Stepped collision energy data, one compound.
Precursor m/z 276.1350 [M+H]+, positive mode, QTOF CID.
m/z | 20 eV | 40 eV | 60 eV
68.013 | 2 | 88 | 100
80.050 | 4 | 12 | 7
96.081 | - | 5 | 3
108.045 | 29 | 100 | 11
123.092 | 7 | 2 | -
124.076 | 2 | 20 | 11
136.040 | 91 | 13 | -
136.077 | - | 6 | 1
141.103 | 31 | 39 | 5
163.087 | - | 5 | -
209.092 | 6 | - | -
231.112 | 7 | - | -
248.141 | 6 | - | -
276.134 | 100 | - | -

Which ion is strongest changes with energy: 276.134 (C14H18N3O3+) at the low end, 68.013 (C3H2NO+) at the high end.
{"formula": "C14H17N3O3", "smiles": "O=C1NCC2C1CCCN2C(=O)c1conc1C1CC1"}
